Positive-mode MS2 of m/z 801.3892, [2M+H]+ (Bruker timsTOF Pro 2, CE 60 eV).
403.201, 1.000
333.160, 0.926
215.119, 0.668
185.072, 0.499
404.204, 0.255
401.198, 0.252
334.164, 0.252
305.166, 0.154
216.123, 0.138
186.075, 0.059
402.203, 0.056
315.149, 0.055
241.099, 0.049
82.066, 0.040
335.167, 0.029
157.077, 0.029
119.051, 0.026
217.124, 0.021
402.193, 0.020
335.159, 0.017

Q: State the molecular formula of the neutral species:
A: C24H24N4O2
Q: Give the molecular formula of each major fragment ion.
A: 401.198 C24H25N4O2+; 333.160 C21H21N2O2+; 305.166 C20H21N2O+; 215.119 C13H15N2O+; 185.072 C11H9N2O+
Q: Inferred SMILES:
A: Cc1cccc2nc(C3CCN(C(=O)c4ccc(Cn5cccn5)cc4)CC3)oc12
Q: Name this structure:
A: 7-methyl-2-(1-{4-[(1H-pyrazol-1-yl)methyl]benzoyl}piperidin-4-yl)-1,3-benzoxazole
